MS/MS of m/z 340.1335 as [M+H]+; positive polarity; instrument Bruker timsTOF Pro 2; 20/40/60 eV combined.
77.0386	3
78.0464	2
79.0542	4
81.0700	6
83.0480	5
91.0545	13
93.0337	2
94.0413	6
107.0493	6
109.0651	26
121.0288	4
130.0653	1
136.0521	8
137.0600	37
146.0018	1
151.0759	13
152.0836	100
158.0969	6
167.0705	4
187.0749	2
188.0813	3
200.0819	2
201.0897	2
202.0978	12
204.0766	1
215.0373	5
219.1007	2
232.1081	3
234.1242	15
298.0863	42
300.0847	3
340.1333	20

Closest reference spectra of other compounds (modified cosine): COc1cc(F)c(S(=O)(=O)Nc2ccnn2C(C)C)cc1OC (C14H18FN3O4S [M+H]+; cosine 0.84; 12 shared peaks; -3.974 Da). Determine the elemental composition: C15H21N3O4S. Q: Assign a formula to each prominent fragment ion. 298.0863 C12H16N3O4S+, 137.0600 C8H9O2+, 109.0651 C7H9O+. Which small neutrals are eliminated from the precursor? C3H6 (propene) to 298.0863. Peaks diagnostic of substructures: 77.0386 = phenyl. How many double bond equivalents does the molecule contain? 7. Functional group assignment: methoxy; sulfonamide; benzene ring; pyrazole. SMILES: COc1cc(C)c(S(=O)(=O)Nc2ccnn2C(C)C)cc1OC.
